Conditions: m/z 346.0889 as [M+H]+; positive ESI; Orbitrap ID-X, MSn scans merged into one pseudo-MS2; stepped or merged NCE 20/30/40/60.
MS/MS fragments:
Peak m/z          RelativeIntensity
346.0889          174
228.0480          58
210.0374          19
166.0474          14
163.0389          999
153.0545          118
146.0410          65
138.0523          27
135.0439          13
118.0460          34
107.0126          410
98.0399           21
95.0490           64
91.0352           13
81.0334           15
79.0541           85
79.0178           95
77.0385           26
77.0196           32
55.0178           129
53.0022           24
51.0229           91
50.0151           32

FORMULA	C15H14F3NO5
SMILES	C1CC(C(=O)O)(C(F)(F)F)CN1C(=O)c1ccc2c(c1)OCCO2
